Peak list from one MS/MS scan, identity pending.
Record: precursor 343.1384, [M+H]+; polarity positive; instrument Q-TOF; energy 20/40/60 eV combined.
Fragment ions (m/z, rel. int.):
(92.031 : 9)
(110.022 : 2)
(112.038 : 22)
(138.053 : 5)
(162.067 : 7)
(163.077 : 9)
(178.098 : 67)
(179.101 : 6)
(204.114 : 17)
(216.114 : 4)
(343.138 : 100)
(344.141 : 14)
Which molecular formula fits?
C15H17F3N4O2
Proposed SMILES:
CCc1nn(C2CCN(CC(F)(F)F)C2=O)c(=O)c(C#N)c1CC
Assigned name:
5,6-diethyl-3-oxo-2-[2-oxo-1-(2,2,2-trifluoroethyl)pyrrolidin-3-yl]-2,3-dihydropyridazine-4-carbonitrile
